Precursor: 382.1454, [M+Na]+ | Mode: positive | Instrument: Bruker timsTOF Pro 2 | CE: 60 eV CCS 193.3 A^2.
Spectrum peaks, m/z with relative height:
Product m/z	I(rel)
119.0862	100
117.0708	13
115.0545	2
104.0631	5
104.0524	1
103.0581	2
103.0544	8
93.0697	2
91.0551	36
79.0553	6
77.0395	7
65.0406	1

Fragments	119.0862 C9H11+; 117.0708 C9H9+; 103.0544 C8H7+; 91.0551 C7H7+; 77.0395 C6H5+
Diagnostic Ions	91.0551 = benzyl/tropylium; 77.0395 = phenyl
Formula	C20H25NO3S
Rdbe	9
Groups	amide, benzene ring
Name	2-[(2,5-dimethylphenyl)methanesulfonyl]-N-[3-(propan-2-yl)phenyl]acetamide
Smiles	c1(CS(=O)(=O)CC(=O)Nc2cccc(C(C)C)c2)cc(C)ccc1C
